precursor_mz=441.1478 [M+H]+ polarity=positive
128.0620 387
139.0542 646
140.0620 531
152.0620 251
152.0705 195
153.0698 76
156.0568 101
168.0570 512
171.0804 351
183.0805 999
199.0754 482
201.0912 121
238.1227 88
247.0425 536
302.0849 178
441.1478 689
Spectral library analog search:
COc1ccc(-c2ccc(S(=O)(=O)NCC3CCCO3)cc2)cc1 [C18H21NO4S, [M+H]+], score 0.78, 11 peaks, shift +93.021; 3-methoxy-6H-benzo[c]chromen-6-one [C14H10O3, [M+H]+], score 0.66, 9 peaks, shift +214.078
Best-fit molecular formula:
C23H24N2O5S
Fragment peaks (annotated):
247.0425 C13H11O3S+; 183.0805 C13H11O+; 171.0804 C12H11O+; 168.0570 C12H8O+; 152.0705 C8H10NO2+; 152.0620 C12H8+; 140.0620 C11H8+; 139.0542 C11H7+
Rings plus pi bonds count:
13
Identify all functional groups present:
methoxy, sulfonamide, benzene ring, pyridine
Translate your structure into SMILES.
COc1ccc(-c2ccc(S(=O)(=O)N3CC(Oc4cc(C)n(C)c(=O)c4)C3)cc2)cc1
Which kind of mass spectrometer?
Orbitrap ID-X, MSn scans merged into one pseudo-MS2
Collision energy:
merged NCE 20/30/40/60
